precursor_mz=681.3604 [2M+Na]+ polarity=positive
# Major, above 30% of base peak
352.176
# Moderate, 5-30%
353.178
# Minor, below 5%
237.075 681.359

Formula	C17H23N5O2
Smiles	Cc1ccnc(-n2nc(C)cc2NC(=O)N2CC(C)CC(O)C2)c1
Name	rac-(3R,5S)-3-hydroxy-5-methyl-N-[3-methyl-1-(4-methylpyridin-2-yl)-1H-pyrazol-5-yl]piperidine-1-carboxamide
Instrument	Bruker timsTOF Pro 2
Collision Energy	20 eV
Ccs	244.7
